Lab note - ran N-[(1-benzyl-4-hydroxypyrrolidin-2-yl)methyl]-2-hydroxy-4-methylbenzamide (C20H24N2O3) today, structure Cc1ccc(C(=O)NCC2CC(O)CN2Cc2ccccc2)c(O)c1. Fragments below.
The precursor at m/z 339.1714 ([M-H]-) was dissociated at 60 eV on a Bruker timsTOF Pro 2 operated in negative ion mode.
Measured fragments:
large (> 30 %): 107.0508 [C7H7O-]
medium (5–30 %): 92.0271 [C6H4O-] 106.0420 [C7H6O-] 132.0460 [C8H6NO-]
small (≤ 5 %): 105.0361 [C7H5O-] 190.0907
Collision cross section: 183.5
